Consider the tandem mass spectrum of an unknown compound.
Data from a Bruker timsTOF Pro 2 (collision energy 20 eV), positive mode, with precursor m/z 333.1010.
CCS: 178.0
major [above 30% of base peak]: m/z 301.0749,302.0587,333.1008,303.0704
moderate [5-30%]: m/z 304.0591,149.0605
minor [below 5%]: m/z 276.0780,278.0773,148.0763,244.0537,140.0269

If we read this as [M+H]+, the neutral should be 333.1010 - 1.0073 = 332.0937 Da.
Of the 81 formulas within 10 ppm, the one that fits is C17H17ClN2O3 (+2.9 ppm, RDBE 10).
How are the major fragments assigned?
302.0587 C16H13ClNO3+, loss of methylamine (CH5N)
301.0749 C16H14ClN2O2+, loss of methanol (CH4O)
276.0780 C15H15ClNO2+, loss of C2H3NO
149.0605 C9H9O2+, loss of C8H9ClN2O
Fragments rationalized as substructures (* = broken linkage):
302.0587 *C(=O)c1ccc(NCc2cccc(C(=O)OC)c2)cc1Cl
301.0749 *C(=O)c1cccc(CNc2ccc(C(=O)NC)c(Cl)c2)c1
276.0780 *c1ccc(NCc2cccc(C(=O)OC)c2)cc1Cl
149.0605 *Cc1cccc(C(=O)OC)c1
Result: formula C17H17ClN2O3, SMILES CNC(=O)c1ccc(NCc2cccc(C(=O)OC)c2)cc1Cl
